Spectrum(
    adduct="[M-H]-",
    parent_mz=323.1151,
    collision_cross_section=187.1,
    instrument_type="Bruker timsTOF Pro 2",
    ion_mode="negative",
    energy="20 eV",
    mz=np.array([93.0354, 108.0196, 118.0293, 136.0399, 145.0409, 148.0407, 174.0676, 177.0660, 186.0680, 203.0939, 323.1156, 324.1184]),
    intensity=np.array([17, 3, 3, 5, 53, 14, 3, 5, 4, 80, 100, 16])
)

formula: C17H16N4O3
groups: amide; phenol; aniline nitrogen; benzene ring
smiles: N(CCNC(=O)c1ccc(O)cc1)c1noc(-c2ccccc2)n1
